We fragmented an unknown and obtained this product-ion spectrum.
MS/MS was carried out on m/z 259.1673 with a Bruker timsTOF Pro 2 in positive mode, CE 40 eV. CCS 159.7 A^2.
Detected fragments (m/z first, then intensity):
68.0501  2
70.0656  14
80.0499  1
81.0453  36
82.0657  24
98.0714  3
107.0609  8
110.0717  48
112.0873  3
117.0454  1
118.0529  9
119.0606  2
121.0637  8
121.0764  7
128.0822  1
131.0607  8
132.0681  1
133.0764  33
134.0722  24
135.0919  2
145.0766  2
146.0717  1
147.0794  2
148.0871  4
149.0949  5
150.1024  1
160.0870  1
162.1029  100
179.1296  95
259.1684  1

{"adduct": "[M+H]+", "formula": "C13H18N6", "smiles": "CCc1nc(CN2CCCC2c2ncccn2)n[nH]1", "name": "2-{1-[(5-ethyl-1H-1,2,4-triazol-3-yl)methyl]pyrrolidin-2-yl}pyrimidine"}
